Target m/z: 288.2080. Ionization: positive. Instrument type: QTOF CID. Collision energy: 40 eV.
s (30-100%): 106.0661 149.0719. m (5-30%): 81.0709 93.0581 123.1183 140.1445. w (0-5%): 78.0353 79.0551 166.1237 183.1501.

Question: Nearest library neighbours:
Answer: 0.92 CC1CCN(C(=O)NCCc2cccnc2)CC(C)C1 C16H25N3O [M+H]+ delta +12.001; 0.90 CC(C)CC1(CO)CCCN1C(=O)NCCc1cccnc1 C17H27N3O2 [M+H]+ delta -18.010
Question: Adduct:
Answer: [M+H]+
Question: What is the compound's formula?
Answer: C17H25N3O
Question: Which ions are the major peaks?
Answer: 166.1237 C10H16NO+, 149.0719 C8H9N2O+, 140.1445 C9H18N+, 123.1183 C9H15+, 106.0661 C7H8N+, 93.0581 C6H7N+, 81.0709 C6H9+
Question: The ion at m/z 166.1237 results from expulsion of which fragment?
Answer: C7H10N2
Question: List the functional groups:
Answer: urea; pyridine; pyrrolidine
Question: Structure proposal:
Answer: CC1CC2CCCCC2N1C(=O)NCCc1cccnc1
